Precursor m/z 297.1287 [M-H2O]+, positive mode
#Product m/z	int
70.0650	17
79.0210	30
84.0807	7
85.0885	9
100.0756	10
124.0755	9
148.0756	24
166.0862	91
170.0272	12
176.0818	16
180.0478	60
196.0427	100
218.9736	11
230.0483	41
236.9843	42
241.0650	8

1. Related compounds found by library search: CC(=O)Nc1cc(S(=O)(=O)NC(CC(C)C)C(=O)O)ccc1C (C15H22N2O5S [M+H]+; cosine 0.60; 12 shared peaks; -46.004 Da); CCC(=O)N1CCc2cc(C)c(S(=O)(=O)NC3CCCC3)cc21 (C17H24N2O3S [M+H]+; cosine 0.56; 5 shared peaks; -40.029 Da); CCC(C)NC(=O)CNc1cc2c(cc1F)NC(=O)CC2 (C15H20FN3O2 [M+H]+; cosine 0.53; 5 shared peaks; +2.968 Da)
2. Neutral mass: 315.1401
3. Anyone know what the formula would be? C16H23ClFNO2
4. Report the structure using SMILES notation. OCC(NCC(O)c1ccc(F)cc1Cl)C1CCCCC1
5. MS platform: Orbitrap ID-X
6. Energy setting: 20% (normalized)
